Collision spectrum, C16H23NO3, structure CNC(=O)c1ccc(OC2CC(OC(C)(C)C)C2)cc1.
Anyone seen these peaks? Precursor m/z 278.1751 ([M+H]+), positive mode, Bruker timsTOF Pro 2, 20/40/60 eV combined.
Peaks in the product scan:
93.034/7
95.049/4
121.029/46
147.081/3
152.071/41
191.071/3
222.113/100
278.175/3
Collision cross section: 179.1
